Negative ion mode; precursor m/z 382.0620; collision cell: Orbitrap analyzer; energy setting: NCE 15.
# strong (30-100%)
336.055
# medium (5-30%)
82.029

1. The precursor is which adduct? [M+HCOO]-
2. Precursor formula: C16H14ClFN3O5-
3. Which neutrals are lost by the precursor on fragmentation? CH2O2 (formic acid from the adduct) to 336.055
4. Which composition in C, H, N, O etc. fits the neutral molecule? C15H13ClFN3O3
5. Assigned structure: Cc1cc(C(=O)N2CC(C(=O)Nc3ccc(F)c(Cl)c3)C2)no1
